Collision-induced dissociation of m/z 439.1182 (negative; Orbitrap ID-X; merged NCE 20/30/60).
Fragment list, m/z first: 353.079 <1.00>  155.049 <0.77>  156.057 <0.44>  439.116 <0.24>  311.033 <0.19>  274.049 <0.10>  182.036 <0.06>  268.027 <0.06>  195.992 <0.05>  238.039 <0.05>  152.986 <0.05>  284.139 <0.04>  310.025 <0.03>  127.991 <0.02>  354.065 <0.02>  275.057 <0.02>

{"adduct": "[M-H]-", "formula": "C22H21ClN4O4", "fragments": "353.079 C18H14ClN4O2-, 311.033 C15H8ClN4O2-, 156.057 C9H6N3-", "smiles": "OC(=O)CCCn1ccc2c(-c3noc(-c4cnc(OC(C)C)c(Cl)c4)n3)cccc21"}
